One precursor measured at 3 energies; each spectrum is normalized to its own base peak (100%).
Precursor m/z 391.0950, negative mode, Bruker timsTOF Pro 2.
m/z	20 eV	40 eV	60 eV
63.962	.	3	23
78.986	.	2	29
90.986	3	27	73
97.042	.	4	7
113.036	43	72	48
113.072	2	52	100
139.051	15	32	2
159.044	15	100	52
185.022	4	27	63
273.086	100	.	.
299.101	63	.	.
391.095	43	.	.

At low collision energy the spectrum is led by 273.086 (C12H12F3N2O2-); at high energy, 113.072 (C5H9N2O-) takes over.
Adduct:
[M-H]-
Identify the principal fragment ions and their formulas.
299.101 C14H14F3N2O2-; 273.086 C12H12F3N2O2-; 185.022 C9H4F3O-; 159.044 C8H6F3-; 139.051 C6H7N2O2-; 113.072 C5H9N2O-; 90.986 C2H3O2S-; 78.986 CH3O2S-
Provide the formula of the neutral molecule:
C16H19F3N2O4S
Record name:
N-[1-(1,1-dioxo-1lambda6-thiomorpholin-4-yl)-1-oxopropan-2-yl]-2-[4-(trifluoromethyl)phenyl]acetamide
Proposed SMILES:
CC(NC(=O)Cc1ccc(C(F)(F)F)cc1)C(=O)N1CCS(=O)(=O)CC1
